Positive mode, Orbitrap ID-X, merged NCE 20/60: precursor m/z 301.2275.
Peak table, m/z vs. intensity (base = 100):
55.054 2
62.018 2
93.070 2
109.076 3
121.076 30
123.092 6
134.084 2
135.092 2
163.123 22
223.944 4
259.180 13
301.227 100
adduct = [M+H]+
formula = C19H28N2O
smiles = O=C(CCC1CCCCC1)Nc1cccc(N2CCCC2)c1
